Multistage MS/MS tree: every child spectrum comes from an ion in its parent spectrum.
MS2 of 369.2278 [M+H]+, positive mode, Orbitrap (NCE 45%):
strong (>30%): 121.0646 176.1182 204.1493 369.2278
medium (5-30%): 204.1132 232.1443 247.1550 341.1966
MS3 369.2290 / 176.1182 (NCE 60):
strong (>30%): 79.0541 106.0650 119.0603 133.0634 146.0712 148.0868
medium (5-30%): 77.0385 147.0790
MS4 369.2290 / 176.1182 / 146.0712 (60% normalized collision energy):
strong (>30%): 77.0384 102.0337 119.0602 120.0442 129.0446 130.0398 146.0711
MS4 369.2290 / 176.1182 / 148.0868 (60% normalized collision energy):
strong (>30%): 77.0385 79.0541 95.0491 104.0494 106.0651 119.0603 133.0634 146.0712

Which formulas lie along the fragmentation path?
C21H29N4O2+, minus C11H15NO2 gives C10H14N3+, minus C2H6 gives C8H8N3+
C21H29N4O2+, minus C11H15NO2 gives C10H14N3+, minus C2H4 gives C8H10N3+
formula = C21H28N4O2
smiles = CCN(CC)c1ncc2c(n1)CCC(C(=O)NCc1cccc(OC)c1)C2
name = 2-(DIETHYLAMINO)-N-[(3-METHOXYPHENYL)METHYL]-5,6,7,8-TETRAHYDROQUINAZOLINE-6-CARBOXAMIDE
